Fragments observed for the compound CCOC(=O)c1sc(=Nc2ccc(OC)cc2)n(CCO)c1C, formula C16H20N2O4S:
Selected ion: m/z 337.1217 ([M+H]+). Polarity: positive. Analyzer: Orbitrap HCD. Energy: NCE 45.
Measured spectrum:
m/z 130.0319 | 6.2% / 132.0476 | 6.4% / 142.0497 | 8.9% / 157.0065 | 4.9% / 176.0375 | 19.0% / 221.0743 | 4.7% / 247.0532 | 5.4% / 250.0401 | 6.6% / 264.0561 | 11.5% / 265.0638 | 90.9% / 309.0902 | 100.0% / 337.1205 | 11.0%.
